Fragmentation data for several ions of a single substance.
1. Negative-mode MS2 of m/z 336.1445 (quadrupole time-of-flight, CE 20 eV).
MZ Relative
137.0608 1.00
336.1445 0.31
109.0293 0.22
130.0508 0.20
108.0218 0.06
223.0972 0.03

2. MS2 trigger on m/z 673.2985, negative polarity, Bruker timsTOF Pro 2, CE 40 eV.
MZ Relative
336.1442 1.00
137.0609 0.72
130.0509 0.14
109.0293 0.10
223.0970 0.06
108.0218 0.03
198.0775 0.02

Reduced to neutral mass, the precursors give 337.1518 from 336.1445 as [M-H]-; 337.1529 from 673.2985 as [2M-H]-.
FORMULA	C17H23NO6
FRAGMENTS	from the [M-H]- precursor, 137.0608 C8H9O2-; 130.0508 C5H8NO3-; 109.0293 C6H5O2-; 108.0218 C6H4O2-
SMILES	CCOc1ccccc1OCCCC(=O)N1CCOCC1C(=O)O
